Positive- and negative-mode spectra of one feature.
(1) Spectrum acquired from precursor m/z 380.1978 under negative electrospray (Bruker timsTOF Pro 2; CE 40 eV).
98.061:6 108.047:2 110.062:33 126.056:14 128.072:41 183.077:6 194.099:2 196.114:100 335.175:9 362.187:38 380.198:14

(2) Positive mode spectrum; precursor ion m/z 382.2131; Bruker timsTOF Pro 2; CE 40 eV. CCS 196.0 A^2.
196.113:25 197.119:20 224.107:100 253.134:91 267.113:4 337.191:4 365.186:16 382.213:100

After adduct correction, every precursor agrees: 381.2051 from 380.1978 as [M-H]-; 381.2058 from 382.2131 as [M+H]+.
Q: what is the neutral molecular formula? C22H27N3O3. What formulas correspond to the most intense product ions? from the [M-H]- precursor, 362.187 C22H24N3O2-; 196.114 C14H14N-; 128.072 C6H10NO2-; 126.056 C6H8NO2-; 110.062 C6H8NO-. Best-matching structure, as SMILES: Cc1ccc2nc3c(c(C(=O)NCC4(C(N)=O)CCOCC4)c2c1)CCCC3. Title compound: N-[(4-carbamoyloxan-4-yl)methyl]-7-methyl-1,2,3,4-tetrahydroacridine-9-carboxamide.
